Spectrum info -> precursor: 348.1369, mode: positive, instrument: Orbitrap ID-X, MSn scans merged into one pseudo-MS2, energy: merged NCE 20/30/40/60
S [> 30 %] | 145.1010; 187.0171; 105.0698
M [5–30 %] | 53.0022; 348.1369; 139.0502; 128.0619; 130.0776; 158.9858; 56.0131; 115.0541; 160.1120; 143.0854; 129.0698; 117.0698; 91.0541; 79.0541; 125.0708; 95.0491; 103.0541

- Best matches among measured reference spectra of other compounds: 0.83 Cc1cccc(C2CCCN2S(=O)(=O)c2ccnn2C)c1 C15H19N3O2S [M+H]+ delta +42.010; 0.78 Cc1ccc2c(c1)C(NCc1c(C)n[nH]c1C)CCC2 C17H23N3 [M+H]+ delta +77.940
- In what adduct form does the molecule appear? [M+H]+
- Provide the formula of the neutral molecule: C17H21N3O3S
- Fragment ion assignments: 187.0171 C6H7N2O3S+, 145.1010 C11H13+, 105.0698 C8H9+
- Signature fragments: 91.0541 = benzyl/tropylium
- Please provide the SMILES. Cc1cccc(C2CCCN2S(=O)(=O)c2cnn3c2OCCC3)c1
